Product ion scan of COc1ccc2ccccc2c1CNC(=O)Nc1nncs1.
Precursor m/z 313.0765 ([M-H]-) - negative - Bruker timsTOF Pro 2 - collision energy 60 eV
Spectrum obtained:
66.010/0.10
72.989/0.21
99.998/1.00 (C2H2N3S-)
